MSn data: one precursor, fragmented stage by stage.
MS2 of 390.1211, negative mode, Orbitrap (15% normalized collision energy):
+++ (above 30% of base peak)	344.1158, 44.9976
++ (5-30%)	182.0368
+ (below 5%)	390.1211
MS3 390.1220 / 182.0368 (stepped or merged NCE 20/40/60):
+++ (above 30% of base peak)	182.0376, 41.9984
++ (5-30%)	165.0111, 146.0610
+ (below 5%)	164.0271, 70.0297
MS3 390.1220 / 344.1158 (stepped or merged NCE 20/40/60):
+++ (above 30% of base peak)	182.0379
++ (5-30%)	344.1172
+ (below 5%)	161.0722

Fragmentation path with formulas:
C19H21ClN3O4-, minus CH2O2 gives C18H19ClN3O2-
1. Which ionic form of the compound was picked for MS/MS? [M+HCOO]-
2. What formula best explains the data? C18H20ClN3O2
3. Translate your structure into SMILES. Cn1nc2c(cc1=O)CC(NC(=O)CCc1cccc(Cl)c1)CC2
